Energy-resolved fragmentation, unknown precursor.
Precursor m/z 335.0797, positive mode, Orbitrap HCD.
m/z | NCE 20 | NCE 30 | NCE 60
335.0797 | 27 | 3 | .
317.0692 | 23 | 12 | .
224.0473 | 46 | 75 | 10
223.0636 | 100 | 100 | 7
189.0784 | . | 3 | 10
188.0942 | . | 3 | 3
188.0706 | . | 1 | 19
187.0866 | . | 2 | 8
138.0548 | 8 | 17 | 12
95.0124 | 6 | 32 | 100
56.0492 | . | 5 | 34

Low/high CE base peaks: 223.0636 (C11H12ClN2O+) / 95.0124 (C5H3O2+).
ADDUCT: [M+H]+
FRAGMENTS: 317.0692 C16H14ClN2O3+; 224.0473 C11H11ClNO2+; 223.0636 C11H12ClN2O+; 188.0706 C11H10NO2+; 138.0548 C7H8NO2+; 95.0124 C5H3O2+; 56.0492 C3H6N+
FORMULA: C16H15ClN2O4
SMILES: C(CNC(=O)c1ccoc1)N1Cc2cc(Cl)ccc2OCC1=O
